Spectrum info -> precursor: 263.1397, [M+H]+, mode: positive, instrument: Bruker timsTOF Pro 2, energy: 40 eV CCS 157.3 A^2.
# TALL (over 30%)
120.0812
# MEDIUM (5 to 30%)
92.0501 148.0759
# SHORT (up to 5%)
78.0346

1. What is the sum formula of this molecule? C14H18N2O3
2. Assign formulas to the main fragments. 148.0759 C9H10NO+; 120.0812 C8H10N+; 92.0501 C6H6N+
3. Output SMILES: O=C(O)C1CCCN1C(=O)CCCc1ccccn1
